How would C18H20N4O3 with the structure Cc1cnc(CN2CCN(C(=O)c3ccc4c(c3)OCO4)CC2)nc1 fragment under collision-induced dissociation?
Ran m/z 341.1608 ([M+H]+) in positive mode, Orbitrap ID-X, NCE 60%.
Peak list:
149.0230:100 = C8H5O3+; 121.0280:19 = C7H5O2+; 65.0383:9 = C5H5+; 139.0387:5; 109.0281:3 = C6H5O2+; 84.0678:2 = C4H8N2+
